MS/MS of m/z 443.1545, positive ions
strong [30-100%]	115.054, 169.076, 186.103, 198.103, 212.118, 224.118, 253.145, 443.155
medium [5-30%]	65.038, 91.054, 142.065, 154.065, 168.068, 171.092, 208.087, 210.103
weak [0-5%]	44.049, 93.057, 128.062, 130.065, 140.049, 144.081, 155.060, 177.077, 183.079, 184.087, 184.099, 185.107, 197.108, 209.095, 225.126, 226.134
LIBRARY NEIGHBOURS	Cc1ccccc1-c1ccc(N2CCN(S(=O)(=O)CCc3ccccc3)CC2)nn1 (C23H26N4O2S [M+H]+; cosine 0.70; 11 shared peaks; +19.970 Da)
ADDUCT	[M+H]+
NEUTRAL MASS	442.1475
FORMULA	C22H23FN4O3S
FRAGMENTS	253.145 C15H17N4+; 224.118 C14H14N3+; 212.118 C13H14N3+; 198.103 C12H12N3+; 186.103 C11H12N3+; 171.092 C11H11N2+; 169.076 C11H9N2+; 91.054 C7H7+
SMILES	COc1ccc(F)cc1S(=O)(=O)N1CCN(c2ccc(-c3ccccc3C)nn2)CC1
INSTRUMENT	Orbitrap ID-X, MSn scans merged into one pseudo-MS2
COLLISION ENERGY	stepped or merged NCE 20/40/60
